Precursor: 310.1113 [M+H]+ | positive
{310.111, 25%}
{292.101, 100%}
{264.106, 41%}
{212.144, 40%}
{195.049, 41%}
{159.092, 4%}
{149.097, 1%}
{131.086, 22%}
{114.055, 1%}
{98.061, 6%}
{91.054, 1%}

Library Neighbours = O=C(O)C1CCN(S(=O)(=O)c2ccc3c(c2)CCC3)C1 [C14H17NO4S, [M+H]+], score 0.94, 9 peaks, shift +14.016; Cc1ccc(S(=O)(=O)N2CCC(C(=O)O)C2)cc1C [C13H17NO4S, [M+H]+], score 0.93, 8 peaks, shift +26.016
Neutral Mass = 309.1035
Formula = C15H19NO4S
Fragments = 292.101 C15H18NO3S+; 264.106 C14H18NO2S+; 195.049 C10H11O2S+; 131.086 C10H11+; 98.061 C5H8NO+
Groups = carboxylic acid, sulfonamide, benzene ring, pyrrolidine
Smiles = O=C(O)C1CCN(S(=O)(=O)c2ccc3c(c2)CCCC3)C1
Instrument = Bruker timsTOF Pro 2
Collision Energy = 20 eV
Ccs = 169.6
